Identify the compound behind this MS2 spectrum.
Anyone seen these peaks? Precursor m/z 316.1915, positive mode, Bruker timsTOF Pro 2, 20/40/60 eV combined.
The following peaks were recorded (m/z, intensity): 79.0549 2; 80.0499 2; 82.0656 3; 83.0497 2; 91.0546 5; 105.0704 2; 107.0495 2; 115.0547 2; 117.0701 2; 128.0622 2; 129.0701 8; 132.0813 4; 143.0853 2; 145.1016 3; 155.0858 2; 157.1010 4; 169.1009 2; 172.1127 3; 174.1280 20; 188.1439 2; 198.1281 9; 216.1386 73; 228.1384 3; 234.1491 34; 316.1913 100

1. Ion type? [M+H]+
2. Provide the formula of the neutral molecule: C19H25NO3
3. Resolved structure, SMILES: O=C(O)CC(c1ccccc1)C1CCN(C(=O)C2CCC2)CC1
